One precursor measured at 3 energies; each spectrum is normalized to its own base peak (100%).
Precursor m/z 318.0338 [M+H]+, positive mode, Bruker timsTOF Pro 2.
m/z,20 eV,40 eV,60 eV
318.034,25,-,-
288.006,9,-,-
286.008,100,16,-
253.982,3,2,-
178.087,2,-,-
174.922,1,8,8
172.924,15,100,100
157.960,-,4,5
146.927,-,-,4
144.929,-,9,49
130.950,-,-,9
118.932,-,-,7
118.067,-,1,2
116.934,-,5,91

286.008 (C11H13BrNO3+) is most intense at low collision energy but is overtaken by 172.924 (C5H2BrO2+) at high collision energy.
Fragments	286.008 C11H13BrNO3+, 172.924 C5H2BrO2+, 144.929 C4H2BrO+, 116.934 C3H2Br+
Formula	C12H16BrNO4
Smiles	COC1CC(COC)N(C(=O)c2coc(Br)c2)C1
